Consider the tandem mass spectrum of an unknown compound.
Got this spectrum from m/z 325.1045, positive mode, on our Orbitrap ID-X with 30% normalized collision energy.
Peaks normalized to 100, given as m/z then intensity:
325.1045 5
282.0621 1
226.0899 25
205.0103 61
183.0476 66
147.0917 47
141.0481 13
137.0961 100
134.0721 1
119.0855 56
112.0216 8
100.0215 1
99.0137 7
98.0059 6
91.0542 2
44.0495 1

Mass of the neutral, [M+H]+ basis: 325.1045 - 1.0073 = 324.0972 Da
38 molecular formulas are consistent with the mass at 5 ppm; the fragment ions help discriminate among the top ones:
C12H21FN2O3S2 -1.7 ppm, 88%
C15H20N2O2S2 +1.9 ppm, 100%
C10H15F3N6OS -2.4 ppm, 100%
C11H16F3N4O2P +2.9 ppm, 85%
Tie-break: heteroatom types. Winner C15H20N2O2S2 (+1.9 ppm, RDBE 7); runner-up C10H15F3N6OS needs more element kinds.
Assigned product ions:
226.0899 C11H16NO2S+, loss of C4H5NS
205.0103 C6H9N2O2S2+, loss of C9H12
183.0476 C9H11O2S+, loss of C6H10N2S
141.0481 C6H9N2S+, loss of C9H12O2S
119.0855 C9H11+, loss of C6H10N2O2S2
Fragment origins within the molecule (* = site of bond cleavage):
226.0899 *CN(C)S(=O)(=O)c1c(C)cc(C)cc1C
205.0103 *S(=O)(=O)N(C)CCc1nccs1
183.0476 *S(=O)(=O)c1c(C)cc(C)cc1C
141.0481 *N(C)CCc1nccs1
The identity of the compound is Cc1cc(C)c(S(=O)(=O)N(C)CCc2nccs2)c(C)c1, formula C15H20N2O2S2.
